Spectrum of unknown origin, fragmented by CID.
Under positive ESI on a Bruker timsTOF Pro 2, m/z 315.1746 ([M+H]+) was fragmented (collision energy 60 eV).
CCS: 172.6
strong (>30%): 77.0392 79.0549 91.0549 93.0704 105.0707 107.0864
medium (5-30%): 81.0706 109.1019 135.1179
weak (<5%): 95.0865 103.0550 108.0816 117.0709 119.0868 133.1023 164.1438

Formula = C15H26N2O3S
Smiles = CCCNC(=O)CN1C2CC3CCC2(CS1(=O)=O)C3(C)C
